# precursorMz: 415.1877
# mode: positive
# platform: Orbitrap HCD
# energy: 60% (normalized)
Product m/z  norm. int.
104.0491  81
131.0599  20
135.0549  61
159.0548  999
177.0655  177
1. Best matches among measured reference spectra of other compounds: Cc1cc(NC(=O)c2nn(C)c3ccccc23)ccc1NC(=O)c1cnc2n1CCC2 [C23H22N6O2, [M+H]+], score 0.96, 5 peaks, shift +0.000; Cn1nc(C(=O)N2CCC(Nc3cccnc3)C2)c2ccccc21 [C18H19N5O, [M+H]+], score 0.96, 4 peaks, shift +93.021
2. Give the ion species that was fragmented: [M+H]+
3. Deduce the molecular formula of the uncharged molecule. C23H22N6O2
4. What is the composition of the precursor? C23H23N6O2+
5. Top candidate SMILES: Cc1cc(NC(=O)c2nn(C)c3ccccc23)ccc1NC(=O)c1cnn2c1CCC2
